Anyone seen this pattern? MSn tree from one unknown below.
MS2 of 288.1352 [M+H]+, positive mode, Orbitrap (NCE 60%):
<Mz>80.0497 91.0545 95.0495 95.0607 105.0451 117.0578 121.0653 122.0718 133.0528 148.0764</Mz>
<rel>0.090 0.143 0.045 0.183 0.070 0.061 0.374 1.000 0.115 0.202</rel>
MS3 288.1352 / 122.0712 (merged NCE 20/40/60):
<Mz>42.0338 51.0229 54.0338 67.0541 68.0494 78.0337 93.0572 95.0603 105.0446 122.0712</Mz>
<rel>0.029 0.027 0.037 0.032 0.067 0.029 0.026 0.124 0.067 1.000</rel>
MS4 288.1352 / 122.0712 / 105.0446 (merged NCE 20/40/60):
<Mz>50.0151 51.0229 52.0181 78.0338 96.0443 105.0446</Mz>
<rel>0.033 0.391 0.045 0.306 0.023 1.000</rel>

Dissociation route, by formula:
C15H18N3O3+, minus C9H10O3 gives C6H8N3+, minus H3N gives C6H5N2+
1. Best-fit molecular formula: C15H17N3O3
2. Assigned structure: COc1cccc(C(O)C(=O)N2CCc3cn[nH]c3C2)c1
